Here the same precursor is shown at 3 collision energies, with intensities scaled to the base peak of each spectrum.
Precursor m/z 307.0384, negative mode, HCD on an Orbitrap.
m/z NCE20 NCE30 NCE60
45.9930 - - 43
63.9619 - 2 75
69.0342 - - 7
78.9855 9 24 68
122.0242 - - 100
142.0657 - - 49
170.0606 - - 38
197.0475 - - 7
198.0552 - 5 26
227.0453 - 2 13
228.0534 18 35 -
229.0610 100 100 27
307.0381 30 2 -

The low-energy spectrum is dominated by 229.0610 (C12H9N2O3-), the high-energy spectrum by 122.0242 (C6H4NO2-).
adduct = [M-H]-
formula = C13H12N2O5S
class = Benzenoids > Benzene and substituted derivatives > Diphenylethers
name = nimesulide
smiles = [O-][N+](=O)c1ccc(NS(C)(=O)=O)c(Oc2ccccc2)c1
